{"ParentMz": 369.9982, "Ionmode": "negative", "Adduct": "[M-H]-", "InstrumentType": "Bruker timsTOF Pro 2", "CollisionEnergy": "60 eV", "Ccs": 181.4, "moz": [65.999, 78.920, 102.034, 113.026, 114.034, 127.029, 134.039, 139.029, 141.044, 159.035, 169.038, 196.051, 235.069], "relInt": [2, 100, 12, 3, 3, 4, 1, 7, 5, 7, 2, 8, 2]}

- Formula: C17H11BrFN3O
- Structural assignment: N#Cc1ccc(-c2cnc(CNc3ccc(F)c(Br)c3)o2)cc1
